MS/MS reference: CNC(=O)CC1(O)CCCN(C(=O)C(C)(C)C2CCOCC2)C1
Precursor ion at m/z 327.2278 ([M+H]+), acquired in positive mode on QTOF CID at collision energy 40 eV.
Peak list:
82.0658 10 C5H8N+
83.0861 39 C6H11+
96.0812 100 C6H10N+
109.1021 60 C8H13+
124.0764 8 C7H10NO+
126.0919 11 C7H12NO+
127.1123 91 C8H15O+
155.1187 30 C8H15N2O+
CCS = 178.2
